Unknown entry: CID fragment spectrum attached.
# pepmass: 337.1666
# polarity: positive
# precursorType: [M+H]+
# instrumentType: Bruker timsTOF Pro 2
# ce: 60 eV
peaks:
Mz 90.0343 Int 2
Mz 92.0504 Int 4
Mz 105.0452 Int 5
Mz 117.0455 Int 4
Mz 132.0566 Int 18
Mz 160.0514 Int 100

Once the [M+H]+ adduct is accounted for, M = 337.1666 - 1.0073 = 336.1593 Da.
Taking C19H20N4O2 from the 44 candidates at 10 ppm (+2.1 ppm error, RDBE 12).
Observed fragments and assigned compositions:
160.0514 C8H6N3O+, loss of C11H15NO
132.0566 C7H6N3+, loss of C12H15NO2
117.0455 C7H5N2+, loss of C12H16N2O2
105.0452 C6H5N2+, loss of C13H16N2O2
92.0504 C6H6N+, loss of C13H15N3O2
Fragments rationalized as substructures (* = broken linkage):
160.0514 *C(=O)Nc1nc2ccccc2n1*
132.0566 *Nc1nc2ccccc2n1*
117.0455 *c1nc2ccccc2n1*
Best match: O=C(Nc1nc2ccccc2n1C1CCCC1)c1cc(C2CC2)on1 [C19H20N4O2]
